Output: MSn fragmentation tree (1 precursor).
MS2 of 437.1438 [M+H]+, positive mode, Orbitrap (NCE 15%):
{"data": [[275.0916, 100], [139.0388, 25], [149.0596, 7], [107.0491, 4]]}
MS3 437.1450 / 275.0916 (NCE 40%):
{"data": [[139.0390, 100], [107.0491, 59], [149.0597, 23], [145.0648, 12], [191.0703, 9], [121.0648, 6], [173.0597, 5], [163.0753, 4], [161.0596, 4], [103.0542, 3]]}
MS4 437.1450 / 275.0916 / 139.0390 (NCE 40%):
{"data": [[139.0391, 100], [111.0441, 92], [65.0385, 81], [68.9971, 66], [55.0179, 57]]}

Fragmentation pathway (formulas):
C21H25O10+, minus C6H10O5 gives C15H15O5+, minus C8H8O2 gives C7H7O3+
Top-ranked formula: C21H24O10
State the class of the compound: Flavonoid glycosides
Metabolite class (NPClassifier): Shikimates and Phenylpropanoids > Flavonoids > Flavan-3-ols
Identify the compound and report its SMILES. OCC1OC(Oc2cc(O)c3c(c2)OC(c2ccc(O)cc2)C(O)C3)C(O)C(O)C1O
